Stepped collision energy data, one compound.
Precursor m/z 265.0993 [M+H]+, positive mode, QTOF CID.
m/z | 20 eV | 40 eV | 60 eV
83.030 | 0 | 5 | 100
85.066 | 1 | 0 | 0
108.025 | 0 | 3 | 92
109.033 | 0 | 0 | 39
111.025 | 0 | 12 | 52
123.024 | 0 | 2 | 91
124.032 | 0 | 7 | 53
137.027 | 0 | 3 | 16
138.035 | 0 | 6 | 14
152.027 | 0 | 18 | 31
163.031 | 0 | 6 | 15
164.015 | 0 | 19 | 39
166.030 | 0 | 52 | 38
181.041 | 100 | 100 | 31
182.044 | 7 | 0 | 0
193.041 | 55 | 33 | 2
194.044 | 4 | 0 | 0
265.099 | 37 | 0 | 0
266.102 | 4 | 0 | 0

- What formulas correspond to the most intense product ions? 193.041 C9H6FN2O2+; 181.041 C8H6FN2O2+; 164.015 C8H3FNO2+; 163.031 C8H4FN2O+
- Give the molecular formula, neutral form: C13H13FN2O3
- Molecular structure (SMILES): c1nn(C2CCOCC2)c(=O)c2c(F)ccc(O)c12
